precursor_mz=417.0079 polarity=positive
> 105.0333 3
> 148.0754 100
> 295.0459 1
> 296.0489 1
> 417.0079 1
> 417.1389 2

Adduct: [M+H]+
Formula: C16H14Cl2N2O5S
Diagnostic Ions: 105.0333 = benzoyl
Class: Benzenoids > Benzene and substituted derivatives > Benzoic acids and derivatives
Smiles: Clc1cc(Cl)c(S(N)(=O)=O)cc1C(=O)OCCNC(=O)c1ccccc1
Instrument: Orbitrap ID-X
Collision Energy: 15% (normalized)
